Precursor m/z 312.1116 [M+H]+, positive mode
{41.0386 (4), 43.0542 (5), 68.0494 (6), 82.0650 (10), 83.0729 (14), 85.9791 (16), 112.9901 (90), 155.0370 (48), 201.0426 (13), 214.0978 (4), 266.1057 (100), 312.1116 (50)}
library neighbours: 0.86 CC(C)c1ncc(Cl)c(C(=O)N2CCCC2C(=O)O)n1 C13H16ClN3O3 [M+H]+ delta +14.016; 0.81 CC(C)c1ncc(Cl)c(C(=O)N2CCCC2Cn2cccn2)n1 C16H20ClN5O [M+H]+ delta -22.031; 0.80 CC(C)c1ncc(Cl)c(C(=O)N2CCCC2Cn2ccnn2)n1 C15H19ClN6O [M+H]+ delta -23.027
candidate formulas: C13H10FN9 (0.0 ppm), C10H19FN3O5P (-1.0 ppm), C14H18ClN3O3 (+2.1 ppm), C13H18N3O4P (+2.7 ppm); 19 CHNOPSFCl formulas within 5 ppm
formula: C14H18ClN3O3
neutral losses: CH2O2 (formic acid (or H2O + CO)) to 266.1057
smiles: CC(C)c1ncc(Cl)c(C(=O)N2CCC(C)(C(=O)O)C2)n1
instrument: Orbitrap ID-X
collision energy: NCE 20/30/60 merged
